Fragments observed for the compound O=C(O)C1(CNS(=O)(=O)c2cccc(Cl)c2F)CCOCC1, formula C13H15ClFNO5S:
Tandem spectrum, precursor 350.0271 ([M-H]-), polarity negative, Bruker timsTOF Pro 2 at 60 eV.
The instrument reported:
>30%: 77.9646
5-30%: 187.9576 207.9643
<5%: 128.9911 144.0016
CCS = 172.2
